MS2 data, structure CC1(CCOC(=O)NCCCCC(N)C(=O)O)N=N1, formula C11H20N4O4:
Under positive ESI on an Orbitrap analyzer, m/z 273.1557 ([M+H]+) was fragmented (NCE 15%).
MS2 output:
55.054/0.34
84.081/1.00
127.087/0.26
128.071/0.10
130.086/0.17
138.128/0.10
173.093/0.20
182.118/0.11
199.144/0.05
273.157/0.11
